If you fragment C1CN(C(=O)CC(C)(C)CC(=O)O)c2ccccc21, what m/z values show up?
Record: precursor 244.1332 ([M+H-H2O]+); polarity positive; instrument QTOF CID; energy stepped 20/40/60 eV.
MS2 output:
77.040 32
83.050 16
118.067 29
120.080 13
128.050 100
146.061 61
216.139 65
244.135 41
CCS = 158.3
